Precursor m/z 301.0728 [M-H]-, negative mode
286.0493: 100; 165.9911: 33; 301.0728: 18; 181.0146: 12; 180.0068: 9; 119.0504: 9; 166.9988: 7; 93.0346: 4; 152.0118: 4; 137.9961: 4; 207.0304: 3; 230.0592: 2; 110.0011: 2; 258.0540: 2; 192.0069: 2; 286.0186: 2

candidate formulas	C13H15FO7 (-0.3 ppm), C9H11F5N4O2 (-0.5 ppm), C11H15ClF4N2O (-2.7 ppm), C10H10N10S (-3.3 ppm), C16H14O6 (+3.4 ppm); 30 CHNOPSFCl formulas within 5 ppm
formula	C16H14O6
neutral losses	CH3 (a methyl radical) to 286.0493
class	Phenylpropanoids and polyketides / Flavonoids
groups	ketone; phenol; methoxy; benzene ring
smiles	Oc1c(OC)c(O)cc2c1C(=O)CC(c1ccc(O)cc1)O2
name	6-Methoxynaringenin
main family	Asteraceae
instrument	Orbitrap ID-X
collision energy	30% (normalized)
